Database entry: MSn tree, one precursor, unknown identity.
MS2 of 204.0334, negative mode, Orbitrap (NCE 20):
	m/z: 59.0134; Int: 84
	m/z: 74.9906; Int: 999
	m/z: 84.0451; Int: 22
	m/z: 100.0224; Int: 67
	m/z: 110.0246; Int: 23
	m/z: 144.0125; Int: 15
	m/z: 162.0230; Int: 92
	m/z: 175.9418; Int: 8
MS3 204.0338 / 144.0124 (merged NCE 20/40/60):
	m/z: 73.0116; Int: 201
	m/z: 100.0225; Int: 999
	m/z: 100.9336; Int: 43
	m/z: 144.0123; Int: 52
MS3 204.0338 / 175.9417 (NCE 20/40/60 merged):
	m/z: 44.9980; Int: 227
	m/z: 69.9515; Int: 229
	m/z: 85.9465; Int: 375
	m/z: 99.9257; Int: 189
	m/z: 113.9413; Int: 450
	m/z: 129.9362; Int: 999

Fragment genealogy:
C7H10NO4S-, minus C2H4O2 gives C5H6NO2S-
Which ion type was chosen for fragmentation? [M-H]-
Molecular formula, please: C7H11NO4S
Structure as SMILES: CC(=O)NC(CSC(C)=O)C(=O)O
Proper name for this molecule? Dacisteine
